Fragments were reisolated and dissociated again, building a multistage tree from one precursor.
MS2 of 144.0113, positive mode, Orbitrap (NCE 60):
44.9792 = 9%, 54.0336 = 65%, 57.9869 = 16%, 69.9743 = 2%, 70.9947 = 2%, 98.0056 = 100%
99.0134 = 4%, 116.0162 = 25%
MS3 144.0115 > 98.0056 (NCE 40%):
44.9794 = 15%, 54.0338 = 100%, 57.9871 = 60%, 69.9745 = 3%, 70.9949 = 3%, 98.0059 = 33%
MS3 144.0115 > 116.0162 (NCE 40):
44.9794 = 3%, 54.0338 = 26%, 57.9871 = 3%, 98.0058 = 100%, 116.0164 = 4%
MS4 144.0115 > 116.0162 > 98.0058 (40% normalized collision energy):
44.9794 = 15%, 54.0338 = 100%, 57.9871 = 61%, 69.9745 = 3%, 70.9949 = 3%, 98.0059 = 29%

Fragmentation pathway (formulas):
C5H6NO2S+ -(CH2O2)-> C4H4NS+
C5H6NO2S+ -(CO)-> C4H6NOS+ -(H2O)-> C4H4NS+
{"adduct": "[M+H]+", "formula": "C5H5NO2S", "smiles": "O=C(O)Cc1nccs1"}
